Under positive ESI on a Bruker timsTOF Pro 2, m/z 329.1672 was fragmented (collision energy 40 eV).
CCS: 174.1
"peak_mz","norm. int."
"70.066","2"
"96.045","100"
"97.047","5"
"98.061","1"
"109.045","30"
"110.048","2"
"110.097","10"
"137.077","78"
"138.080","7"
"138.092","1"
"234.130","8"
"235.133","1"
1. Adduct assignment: [M+H]+
2. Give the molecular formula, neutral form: C19H21FN2O2
3. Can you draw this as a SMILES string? CC(C)(C(=O)N1CCC(Oc2cccnc2)C1)c1ccc(F)cc1
